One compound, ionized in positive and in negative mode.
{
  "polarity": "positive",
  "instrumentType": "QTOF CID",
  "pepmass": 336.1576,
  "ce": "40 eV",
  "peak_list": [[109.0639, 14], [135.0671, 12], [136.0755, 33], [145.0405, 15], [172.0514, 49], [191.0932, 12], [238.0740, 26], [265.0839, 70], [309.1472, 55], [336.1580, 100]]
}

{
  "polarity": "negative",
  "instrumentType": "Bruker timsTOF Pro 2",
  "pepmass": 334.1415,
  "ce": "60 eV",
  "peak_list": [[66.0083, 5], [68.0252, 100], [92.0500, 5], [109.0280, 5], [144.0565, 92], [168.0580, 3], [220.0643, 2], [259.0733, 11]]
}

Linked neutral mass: 335.1503 from 336.1576 as [M+H]+, 335.1488 from 334.1415 as [M-H]-
Neutral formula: C17H17N7O. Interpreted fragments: from the [M+H]+ precursor, 265.0839 C13H9N6O+, 191.0932 C9H11N4O+, 172.0514 C9H6N3O+, 135.0671 C6H7N4+. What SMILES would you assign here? O=C(Nc1cncnc1N1CCCC1)c1ccc(-n2cnnc2)cc1. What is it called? N-[4-(pyrrolidin-1-yl)pyrimidin-5-yl]-4-(4H-1,2,4-triazol-4-yl)benzamide.
